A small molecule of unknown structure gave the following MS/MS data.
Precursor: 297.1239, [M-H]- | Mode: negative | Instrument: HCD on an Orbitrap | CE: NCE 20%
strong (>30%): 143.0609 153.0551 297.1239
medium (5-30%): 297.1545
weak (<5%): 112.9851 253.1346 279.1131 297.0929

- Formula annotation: C17H18N2O3
- What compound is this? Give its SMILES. c12ccccc1cc(NC(=O)C1CCCCC1C(=O)O)cn2
